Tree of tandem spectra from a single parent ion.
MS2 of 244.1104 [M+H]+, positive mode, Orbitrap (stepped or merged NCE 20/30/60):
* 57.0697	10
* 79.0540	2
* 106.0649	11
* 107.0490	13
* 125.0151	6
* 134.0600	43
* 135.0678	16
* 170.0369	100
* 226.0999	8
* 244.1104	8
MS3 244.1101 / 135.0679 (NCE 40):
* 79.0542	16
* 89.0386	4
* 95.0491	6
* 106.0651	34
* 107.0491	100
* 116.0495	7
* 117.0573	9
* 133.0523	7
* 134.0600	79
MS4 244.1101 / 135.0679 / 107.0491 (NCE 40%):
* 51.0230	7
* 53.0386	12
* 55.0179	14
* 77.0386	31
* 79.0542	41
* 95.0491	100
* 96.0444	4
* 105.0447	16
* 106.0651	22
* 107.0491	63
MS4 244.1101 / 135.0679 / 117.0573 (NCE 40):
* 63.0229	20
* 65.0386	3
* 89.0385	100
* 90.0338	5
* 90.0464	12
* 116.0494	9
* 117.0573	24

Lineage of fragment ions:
C12H19ClNO2+, minus C4H10ClO gives C8H9NO+, minus CH2N gives C7H7O+
C12H19ClNO2+, minus C4H10ClO gives C8H9NO+, minus H2O gives C8H7N+
1. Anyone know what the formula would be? C12H18ClNO2
2. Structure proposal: c1(C(O)CNC(C)(C)C)ccc(O)cc1Cl
3. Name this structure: Hoku-81
